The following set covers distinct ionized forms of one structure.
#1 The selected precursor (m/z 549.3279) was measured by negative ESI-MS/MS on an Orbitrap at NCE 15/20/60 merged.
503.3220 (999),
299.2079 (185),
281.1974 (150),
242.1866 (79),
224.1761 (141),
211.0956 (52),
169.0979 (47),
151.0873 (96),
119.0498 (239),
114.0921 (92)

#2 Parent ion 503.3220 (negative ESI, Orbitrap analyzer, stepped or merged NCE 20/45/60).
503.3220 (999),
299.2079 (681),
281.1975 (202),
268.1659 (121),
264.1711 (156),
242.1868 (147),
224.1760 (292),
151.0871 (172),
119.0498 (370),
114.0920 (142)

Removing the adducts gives 504.3297 from 549.3279 as [M+HCOO]-; 504.3293 from 503.3220 as [M-H]-.
Formula	C27H44N4O5
Fragments	from the [M+HCOO]- precursor, 503.3220 C27H43N4O5-, 299.2079 C14H27N4O3-, 224.1761 C12H22N3O-, 151.0873 C8H11N2O-, 119.0498 C8H7O-
Name	dihexa
Smiles	CCCCCC(=O)NC(Cc1ccc(O)cc1)C(=O)NC(C(=O)NCCCCCC(N)=O)C(C)CC
